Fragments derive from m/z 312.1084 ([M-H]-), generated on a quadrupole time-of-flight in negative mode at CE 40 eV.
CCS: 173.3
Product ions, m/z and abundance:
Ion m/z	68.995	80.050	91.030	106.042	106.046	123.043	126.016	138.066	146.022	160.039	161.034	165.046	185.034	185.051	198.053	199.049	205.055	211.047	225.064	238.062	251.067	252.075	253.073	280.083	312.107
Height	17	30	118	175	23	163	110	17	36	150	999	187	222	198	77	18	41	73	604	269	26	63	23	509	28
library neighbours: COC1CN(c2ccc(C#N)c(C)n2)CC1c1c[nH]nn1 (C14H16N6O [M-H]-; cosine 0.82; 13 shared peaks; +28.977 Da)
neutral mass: 313.1150
formula: C13H14F3N5O
groups: methoxy; pyridine; pyrrolidine; trifluoromethyl
smiles: COC1CN(c2cccc(C(F)(F)F)n2)CC1c1c[nH]nn1
